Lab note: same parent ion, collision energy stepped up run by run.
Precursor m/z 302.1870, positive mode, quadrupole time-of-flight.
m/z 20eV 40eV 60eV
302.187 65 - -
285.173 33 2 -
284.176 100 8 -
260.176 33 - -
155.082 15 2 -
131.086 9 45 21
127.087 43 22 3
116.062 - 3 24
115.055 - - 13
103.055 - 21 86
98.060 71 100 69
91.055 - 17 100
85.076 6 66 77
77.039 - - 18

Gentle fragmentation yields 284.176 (C17H22N3O+) as the main ion, while stronger fragmentation makes 91.055 (C7H7+) the main ion.
Give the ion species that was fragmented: [M+H]+
Assign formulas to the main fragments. 284.176 C17H22N3O+; 260.176 C15H22N3O+; 155.082 C7H11N2O2+; 131.086 C10H11+; 127.087 C6H11N2O+; 116.062 C9H8+; 115.055 C9H7+; 103.055 C8H7+
Give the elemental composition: C17H23N3O2
Predicted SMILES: O=C1CCN(CC(=O)NCC2(c3ccccc3)CC2)CCN1
